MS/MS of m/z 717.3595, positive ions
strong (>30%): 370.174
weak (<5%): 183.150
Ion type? [2M+Na]+
Which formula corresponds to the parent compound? C18H25N3O4
Peak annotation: 370.174 C18H25N3NaO4+
Enter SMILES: CC(C(=O)Nc1ccc2c(c1)OCO2)N1CCCCCNC(=O)CC1
Instrument: Bruker timsTOF Pro 2
CE: 60 eV
CCS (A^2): 254.1
